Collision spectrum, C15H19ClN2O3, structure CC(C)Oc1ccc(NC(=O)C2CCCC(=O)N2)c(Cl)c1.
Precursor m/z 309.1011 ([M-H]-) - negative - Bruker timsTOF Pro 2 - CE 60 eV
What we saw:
167.986 | 1.00 C7H3ClNO2-; 132.010 | 0.57 C7H2NO2-; 76.019 | 0.23; 104.013 | 0.05 C6H2NO-
Collision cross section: 179.6
